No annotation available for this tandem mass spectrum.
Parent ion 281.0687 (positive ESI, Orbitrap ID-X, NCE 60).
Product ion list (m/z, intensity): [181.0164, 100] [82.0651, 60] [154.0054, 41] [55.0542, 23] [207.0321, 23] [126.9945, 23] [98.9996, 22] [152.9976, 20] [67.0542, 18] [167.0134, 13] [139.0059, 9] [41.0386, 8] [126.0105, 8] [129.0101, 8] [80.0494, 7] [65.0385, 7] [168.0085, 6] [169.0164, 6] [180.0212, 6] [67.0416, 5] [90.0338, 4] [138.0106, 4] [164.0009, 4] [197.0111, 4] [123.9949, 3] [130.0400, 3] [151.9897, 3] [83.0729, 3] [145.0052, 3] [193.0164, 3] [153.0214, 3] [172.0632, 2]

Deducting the [M+H]+ adduct from the precursor gives 281.0687 - 1.0073 = 280.0614 Da.
Of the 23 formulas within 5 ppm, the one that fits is C13H13ClN2O3 (-0.2 ppm, RDBE 8).
Candidate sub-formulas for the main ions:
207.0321 C10H8ClN2O+, loss of C3H6O2
181.0164 C8H6ClN2O+, loss of C5H8O2
154.0054 C7H5ClNO+, loss of C6H9NO2
139.0059 C6H4ClN2+, loss of C7H10O3
82.0651 C5H8N+, loss of C8H6ClNO3
67.0542 C5H7+, loss of C8H7ClN2O3
55.0542 C4H7+, loss of C9H7ClN2O3
Pieces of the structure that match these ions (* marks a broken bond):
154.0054 *c1noc2ccc(Cl)cc12
82.0651 *C1CCN(*)CC1
So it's c12ccc(Cl)cc1c(N1CCC(C(=O)O)CC1)no2, which fits C13H13ClN2O3.
